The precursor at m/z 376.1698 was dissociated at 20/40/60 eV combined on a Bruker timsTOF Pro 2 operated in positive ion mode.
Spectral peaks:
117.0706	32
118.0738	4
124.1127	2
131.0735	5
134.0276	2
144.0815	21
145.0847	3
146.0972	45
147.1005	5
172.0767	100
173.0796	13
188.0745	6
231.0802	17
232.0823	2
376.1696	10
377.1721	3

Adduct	[M+H]+
Precursor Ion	C19H26N3O3S+
Formula	C19H25N3O3S
Groups	amide, sulfonamide, benzene ring, indole, piperidine
Smiles	Cc1ccc2[nH]c(C(=O)NC3CCCN(S(=O)(=O)C4CC4)C3)cc2c1C
